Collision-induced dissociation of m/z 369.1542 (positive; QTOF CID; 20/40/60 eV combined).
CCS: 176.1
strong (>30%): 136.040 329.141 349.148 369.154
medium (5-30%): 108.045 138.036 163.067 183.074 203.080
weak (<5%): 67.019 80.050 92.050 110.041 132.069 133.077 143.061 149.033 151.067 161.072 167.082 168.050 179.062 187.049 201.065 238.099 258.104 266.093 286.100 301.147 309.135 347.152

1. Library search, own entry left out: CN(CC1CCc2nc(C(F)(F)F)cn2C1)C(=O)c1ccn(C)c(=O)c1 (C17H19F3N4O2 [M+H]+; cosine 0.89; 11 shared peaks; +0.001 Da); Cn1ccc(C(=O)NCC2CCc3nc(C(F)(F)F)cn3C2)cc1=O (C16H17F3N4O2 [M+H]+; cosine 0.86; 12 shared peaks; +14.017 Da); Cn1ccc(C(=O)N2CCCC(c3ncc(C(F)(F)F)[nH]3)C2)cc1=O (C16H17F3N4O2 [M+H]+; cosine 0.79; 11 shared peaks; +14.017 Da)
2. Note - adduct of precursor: [M+H]+
3. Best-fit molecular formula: C17H19F3N4O2
4. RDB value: 9
5. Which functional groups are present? amide, pyridine, imidazole, trifluoromethyl
6. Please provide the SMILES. Cc1cc(C(=O)N(C)CC2CCc3nc(C(F)(F)F)cn3C2)cc(O)n1
